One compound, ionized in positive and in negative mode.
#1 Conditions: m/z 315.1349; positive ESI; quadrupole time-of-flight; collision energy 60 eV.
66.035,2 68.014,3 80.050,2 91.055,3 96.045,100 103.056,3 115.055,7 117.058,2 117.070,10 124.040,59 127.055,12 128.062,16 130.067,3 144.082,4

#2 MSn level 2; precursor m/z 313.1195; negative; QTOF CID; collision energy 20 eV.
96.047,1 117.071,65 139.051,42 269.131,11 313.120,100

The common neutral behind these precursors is 314.1276 from 315.1349 as [M+H]+, 314.1268 from 313.1195 as [M-H]-.
Formula: C17H18N2O4
Fragments: from the [M+H]+ precursor, 128.062 C10H8+, 127.055 C10H7+, 124.040 C6H6NO2+, 117.070 C9H9+, 96.045 C5H6NO+
Smiles: CCc1nc(C(=O)N2CC(C(=O)O)C(c3ccccc3)C2)co1
Name: (3S,4R)-1-(2-ethyl-1,3-oxazole-4-carbonyl)-4-phenylpyrrolidine-3-carboxylic acid
